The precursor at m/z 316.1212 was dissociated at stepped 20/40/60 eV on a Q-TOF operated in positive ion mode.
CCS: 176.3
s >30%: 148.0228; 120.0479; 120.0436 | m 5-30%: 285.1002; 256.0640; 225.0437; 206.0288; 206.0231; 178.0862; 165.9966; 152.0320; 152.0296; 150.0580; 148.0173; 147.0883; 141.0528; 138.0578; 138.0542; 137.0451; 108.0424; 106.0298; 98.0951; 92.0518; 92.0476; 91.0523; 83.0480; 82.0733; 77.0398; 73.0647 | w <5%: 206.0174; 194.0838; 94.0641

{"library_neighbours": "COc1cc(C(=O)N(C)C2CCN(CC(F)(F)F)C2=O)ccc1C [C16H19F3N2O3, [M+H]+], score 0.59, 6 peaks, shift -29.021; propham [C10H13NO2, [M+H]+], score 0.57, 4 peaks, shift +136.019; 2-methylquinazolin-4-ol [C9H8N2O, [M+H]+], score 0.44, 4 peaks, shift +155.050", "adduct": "[M+H]+", "neutral_mass": "315.1140", "formula": "C14H21NO5S", "diagnostic_ions": "77.0398 = phenyl", "smiles": "CCCOC(=O)c1ccc(NS(=O)(=O)CC(C)OC)cc1", "name": "propyl 4-(2-methoxypropanesulfonamido)benzoate"}
